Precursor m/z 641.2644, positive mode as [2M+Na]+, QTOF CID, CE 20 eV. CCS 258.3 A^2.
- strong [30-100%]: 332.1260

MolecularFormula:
C19H19NO3
